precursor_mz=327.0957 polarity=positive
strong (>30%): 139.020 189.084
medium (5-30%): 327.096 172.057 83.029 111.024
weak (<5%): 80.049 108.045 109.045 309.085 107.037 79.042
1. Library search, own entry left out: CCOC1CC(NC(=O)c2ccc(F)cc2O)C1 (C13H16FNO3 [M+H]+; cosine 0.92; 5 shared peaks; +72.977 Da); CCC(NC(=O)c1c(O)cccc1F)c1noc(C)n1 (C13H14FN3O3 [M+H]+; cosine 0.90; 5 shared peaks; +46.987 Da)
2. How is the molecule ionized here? [M+H]+
3. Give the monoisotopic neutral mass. 326.0878
4. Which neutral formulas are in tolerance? C10H19FN4O3S2 (+0.5 ppm), C15H13F3N2O3 (+1.8 ppm), C12H14N4O7 (+6.7 ppm), C23H12F2 (-7.0 ppm), C21H11FN2O (+8.8 ppm); 80 CHNOPSFCl formulas within 10 ppm
5. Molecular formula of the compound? C15H13F3N2O3
6. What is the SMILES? O=C(NCc1cccc(OCC(F)F)n1)c1ccc(O)cc1F
7. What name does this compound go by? N-{[6-(2,2-difluoroethoxy)pyridin-2-yl]methyl}-2-fluoro-4-hydroxybenzamide
8. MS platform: Bruker timsTOF Pro 2
9. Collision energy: 20/40/60 eV combined
10. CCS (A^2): 170.0
